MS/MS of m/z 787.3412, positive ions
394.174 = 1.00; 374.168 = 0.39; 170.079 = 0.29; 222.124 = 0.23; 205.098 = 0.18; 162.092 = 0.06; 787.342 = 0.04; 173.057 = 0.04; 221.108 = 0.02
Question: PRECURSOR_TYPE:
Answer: [2M+H]+
Question: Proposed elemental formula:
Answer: C20H22F3N3O2
Question: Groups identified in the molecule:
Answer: amide; urea; benzene ring; trifluoromethyl
Question: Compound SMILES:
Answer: CC(NC(=O)NCc1ccc(C(=O)N(C)C)cc1)c1ccc(C(F)(F)F)cc1
Question: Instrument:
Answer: Bruker timsTOF Pro 2
Question: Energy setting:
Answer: stepped 20/40/60 eV
Question: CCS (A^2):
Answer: 253.3
